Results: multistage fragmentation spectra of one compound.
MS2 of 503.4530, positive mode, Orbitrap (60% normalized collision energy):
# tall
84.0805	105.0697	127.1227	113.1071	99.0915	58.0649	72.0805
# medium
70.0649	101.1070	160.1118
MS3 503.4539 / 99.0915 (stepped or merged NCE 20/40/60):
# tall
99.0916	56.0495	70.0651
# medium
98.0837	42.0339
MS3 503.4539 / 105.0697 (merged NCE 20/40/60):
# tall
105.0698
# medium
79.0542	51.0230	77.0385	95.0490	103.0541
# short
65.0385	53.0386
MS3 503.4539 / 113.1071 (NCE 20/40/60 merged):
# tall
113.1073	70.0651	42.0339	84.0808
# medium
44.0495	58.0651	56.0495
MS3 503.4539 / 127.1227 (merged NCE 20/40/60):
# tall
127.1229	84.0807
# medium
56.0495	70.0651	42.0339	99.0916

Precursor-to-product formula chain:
C28H55N8+, minus C20H46N8 gives C8H9+
{"adduct": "[M+H]+", "formula": "C28H54N8", "class": "Benzenoids > Benzene and substituted derivatives > Phenylmethylamines", "smiles": "c1cc(CN2CCCNCCNCCCNCC2)ccc1CN1CCCNCCNCCCNCC1", "name": "Plerixafor"}
